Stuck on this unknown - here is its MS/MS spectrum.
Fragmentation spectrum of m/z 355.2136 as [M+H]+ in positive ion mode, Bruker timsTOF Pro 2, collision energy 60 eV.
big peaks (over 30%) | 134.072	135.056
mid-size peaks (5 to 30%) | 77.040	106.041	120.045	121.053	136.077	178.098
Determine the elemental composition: C20H26N4O2. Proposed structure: COc1ccccc1N1CCC(C)N(C(=O)c2n[nH]c3c2CCC3)CC1.
